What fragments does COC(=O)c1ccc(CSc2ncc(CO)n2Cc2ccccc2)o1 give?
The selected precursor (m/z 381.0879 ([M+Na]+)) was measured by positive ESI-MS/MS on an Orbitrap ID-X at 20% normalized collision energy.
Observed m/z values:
#m/z	Rel. Int.	annotation
96.0550	10
134.0707	13
135.0782	9
208.0445	16
211.0842	9	C11H12N2NaO+
242.0479	39
303.0930	16
351.0764	6	C17H16N2NaO3S+
381.0875	100	C18H18N2NaO4S+
